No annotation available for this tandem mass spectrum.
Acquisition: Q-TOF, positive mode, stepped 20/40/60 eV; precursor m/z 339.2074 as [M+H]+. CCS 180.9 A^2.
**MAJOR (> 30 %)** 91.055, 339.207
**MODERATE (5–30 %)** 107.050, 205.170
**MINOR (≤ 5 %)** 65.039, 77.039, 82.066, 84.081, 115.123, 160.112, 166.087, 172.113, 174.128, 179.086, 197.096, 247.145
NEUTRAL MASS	338.1994
PRECURSOR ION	C21H27N2O2+
FRAGMENTS	205.170 C13H21N2+; 174.128 C12H16N+; 115.123 C6H15N2+; 107.050 C7H7O+; 91.055 C7H7+; 84.081 C5H10N+; 82.066 C5H8N+
DIAGNOSTIC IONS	91.055 = benzyl/tropylium
FORMULA	C21H26N2O2
RDBE	10
GROUPS	amide; phenol; tertiary amine; benzene ring; pyrrolidine
NAME	N-[(1-benzylpyrrolidin-3-yl)methyl]-2-(3-hydroxyphenyl)-N-methylacetamide
SMILES	CN(CC1CCN(Cc2ccccc2)C1)C(=O)Cc1cccc(O)c1
